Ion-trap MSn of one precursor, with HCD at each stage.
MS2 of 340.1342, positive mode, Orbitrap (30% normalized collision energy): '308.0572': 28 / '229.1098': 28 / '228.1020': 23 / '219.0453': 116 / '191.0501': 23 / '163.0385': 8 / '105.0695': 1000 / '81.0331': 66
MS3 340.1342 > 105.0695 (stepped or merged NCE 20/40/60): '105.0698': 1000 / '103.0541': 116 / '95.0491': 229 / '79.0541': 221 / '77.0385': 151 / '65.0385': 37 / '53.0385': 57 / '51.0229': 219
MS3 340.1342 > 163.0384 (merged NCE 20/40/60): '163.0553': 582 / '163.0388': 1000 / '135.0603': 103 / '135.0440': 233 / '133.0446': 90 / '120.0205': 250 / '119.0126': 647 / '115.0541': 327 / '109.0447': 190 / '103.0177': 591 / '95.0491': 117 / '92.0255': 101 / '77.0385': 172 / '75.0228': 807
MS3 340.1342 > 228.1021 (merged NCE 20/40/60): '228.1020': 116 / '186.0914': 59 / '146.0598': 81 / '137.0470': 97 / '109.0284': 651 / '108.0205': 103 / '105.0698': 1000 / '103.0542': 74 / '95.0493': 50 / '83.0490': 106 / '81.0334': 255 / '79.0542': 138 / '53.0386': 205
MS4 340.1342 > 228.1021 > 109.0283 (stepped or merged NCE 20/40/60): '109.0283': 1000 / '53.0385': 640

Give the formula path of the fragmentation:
C20H19FNO3+ -(C12H10FNO3)-> C8H9+
C20H19FNO3+ -(C6H5FO)-> C14H14NO2+ -(C8H9N)-> C6H5O2+
adduct	[M+H]+
formula	C20H18FNO3
smiles	Cc1ccc(CNC(=O)c2ccc(COc3ccc(F)cc3)o2)cc1
name	5-[(4-fluorophenoxy)methyl]-N-(4-methylbenzyl)-2-furamide
